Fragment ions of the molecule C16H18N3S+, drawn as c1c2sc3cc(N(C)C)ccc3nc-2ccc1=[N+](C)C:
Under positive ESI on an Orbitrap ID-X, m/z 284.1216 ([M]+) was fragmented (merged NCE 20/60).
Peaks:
284.121 100 C16H18N3S+
268.090 64 C15H14N3S+
240.071 11 C14H12N2S+
241.079 8 C14H13N2S+
269.098 3 C15H15N3S+
254.074 2 C14H12N3S+
239.064 2 C14H11N2S+
